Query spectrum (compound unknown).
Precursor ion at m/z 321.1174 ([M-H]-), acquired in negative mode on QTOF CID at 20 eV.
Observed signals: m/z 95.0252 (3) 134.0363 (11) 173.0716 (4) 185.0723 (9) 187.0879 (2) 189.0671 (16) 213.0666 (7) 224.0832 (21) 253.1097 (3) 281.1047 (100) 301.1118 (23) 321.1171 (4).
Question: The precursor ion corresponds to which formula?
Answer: C15H15F2N4O2-
Question: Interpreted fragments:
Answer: 301.1118 C15H14FN4O2-; 281.1047 C15H13N4O2-; 224.0832 C13H10N3O-
Question: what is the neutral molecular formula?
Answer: C15H16F2N4O2
Question: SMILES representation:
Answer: CNC(=O)c1ccc(C)c(NC(=O)c2ccnn2CC(F)F)c1
